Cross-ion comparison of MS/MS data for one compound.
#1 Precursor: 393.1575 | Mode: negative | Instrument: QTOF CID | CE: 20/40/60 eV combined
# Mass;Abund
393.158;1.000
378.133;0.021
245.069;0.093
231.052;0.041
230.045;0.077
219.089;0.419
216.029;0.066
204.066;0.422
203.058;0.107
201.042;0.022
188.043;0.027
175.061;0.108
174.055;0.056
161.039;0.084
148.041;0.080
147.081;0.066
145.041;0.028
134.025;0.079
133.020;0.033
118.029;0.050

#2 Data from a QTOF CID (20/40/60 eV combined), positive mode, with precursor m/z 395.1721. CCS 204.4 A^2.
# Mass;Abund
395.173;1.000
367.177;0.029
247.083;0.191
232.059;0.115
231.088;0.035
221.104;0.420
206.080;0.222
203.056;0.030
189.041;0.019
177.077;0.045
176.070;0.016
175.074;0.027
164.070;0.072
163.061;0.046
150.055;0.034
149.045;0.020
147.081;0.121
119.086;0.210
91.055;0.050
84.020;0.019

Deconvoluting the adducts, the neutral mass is 394.1648 from 393.1575 as [M-H]-, 394.1648 from 395.1721 as [M+H]+.
Formula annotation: C21H22N4O4. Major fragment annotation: from the [M-H]- precursor, 245.069 C11H9N4O3-; 219.089 C10H11N4O2-; 203.058 C9H7N4O2-; 175.061 C8H7N4O-; 147.081 C10H11O-. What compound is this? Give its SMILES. COc1ccc(-c2nnc(NC(=O)C3Cc4cc(C)c(C)cc4O3)[nH]2)c(OC)c1.
